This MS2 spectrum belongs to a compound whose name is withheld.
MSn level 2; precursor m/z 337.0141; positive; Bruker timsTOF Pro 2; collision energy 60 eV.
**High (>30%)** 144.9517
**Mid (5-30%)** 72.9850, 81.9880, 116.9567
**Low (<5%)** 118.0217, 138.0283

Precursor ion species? [M+H]+
Molecular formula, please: C11H8ClF3N4OS
Connectivity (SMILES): O=C(c1sccc1Cl)N1CCn2c(nnc2C(F)(F)F)C1
